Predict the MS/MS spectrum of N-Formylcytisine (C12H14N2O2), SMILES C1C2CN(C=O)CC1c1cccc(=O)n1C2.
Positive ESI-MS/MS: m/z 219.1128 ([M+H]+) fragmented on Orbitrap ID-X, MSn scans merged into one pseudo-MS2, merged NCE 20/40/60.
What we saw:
peak_mz = np.array([44.0494, 91.0541, 103.0541, 104.0494, 117.0572, 118.0650, 122.0599, 146.0599, 148.0755, 160.0756, 162.0913, 219.1130])
rel_int = np.array([24, 3, 3, 3, 5, 3, 5, 11, 23, 15, 6, 100])
ann = ["C2H6N+", "", "", "C7H6N+", "C8H7N+", "C8H8N+", "C7H8NO+", "C9H8NO+", "C9H10NO+", "C10H10NO+", "C10H12NO+", "C12H15N2O2+"]
